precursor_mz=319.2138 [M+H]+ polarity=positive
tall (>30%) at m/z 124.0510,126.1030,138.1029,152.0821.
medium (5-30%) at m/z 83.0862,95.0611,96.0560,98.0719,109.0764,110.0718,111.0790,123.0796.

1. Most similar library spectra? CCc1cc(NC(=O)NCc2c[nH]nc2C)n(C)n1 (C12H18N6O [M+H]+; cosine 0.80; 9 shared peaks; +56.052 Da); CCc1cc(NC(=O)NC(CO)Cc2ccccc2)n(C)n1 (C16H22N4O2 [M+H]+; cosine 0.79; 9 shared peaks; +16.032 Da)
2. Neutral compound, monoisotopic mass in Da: 318.2056
3. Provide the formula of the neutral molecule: C17H26N4O2
4. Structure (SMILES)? CCc1cc(NC(=O)C2CN(C(=O)C3CCCCC3)C2)n(C)n1
5. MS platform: Bruker timsTOF Pro 2
6. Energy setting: 60 eV
